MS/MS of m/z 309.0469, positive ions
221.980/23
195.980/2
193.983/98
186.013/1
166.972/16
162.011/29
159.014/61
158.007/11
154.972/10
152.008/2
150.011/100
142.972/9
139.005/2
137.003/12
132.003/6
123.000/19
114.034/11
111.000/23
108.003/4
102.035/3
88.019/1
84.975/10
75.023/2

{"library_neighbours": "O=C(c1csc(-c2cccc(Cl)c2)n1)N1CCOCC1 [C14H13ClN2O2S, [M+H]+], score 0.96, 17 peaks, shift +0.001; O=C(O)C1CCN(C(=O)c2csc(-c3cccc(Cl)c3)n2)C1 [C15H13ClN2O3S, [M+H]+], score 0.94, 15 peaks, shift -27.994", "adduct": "[M+H]+", "neutral_mass": "308.0386", "formula": "C14H13ClN2O2S", "precursor_ion": "C14H14ClN2O2S+", "smiles": "COC1CN(C(=O)c2csc(-c3ccccc3Cl)n2)C1", "instrument": "Bruker timsTOF Pro 2", "collision_energy": "60 eV"}
